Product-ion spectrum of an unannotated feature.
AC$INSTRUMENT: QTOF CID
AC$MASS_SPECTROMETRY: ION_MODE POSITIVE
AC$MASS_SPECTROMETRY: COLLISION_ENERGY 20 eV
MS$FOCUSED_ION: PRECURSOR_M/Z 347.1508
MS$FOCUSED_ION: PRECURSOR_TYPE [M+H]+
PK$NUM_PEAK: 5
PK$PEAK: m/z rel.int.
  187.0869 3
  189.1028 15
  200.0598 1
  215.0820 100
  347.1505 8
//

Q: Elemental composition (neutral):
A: C20H18N4O2
Q: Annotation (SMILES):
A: COc1ccccc1-c1nn(C)cc1C(=O)NCc1cccc(C#N)c1
Q: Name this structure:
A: N-[(3-cyanophenyl)methyl]-3-(2-methoxyphenyl)-1-methyl-1H-pyrazole-4-carboxamide
